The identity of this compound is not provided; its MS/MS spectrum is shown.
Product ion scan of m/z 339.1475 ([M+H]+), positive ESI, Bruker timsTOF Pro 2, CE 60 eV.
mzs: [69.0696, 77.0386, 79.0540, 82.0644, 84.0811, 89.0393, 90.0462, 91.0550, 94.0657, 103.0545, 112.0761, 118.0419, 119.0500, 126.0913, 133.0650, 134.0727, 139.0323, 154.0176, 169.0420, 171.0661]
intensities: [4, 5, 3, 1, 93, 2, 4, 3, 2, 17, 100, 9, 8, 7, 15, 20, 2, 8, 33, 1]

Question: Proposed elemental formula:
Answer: C17H23ClN2O3
Question: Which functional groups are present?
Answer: amide, methoxy, benzene ring, piperidine, aryl chloride
Question: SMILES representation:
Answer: COc1ccc(CCNC(=O)C2CCCN(C(C)=O)C2)c(Cl)c1
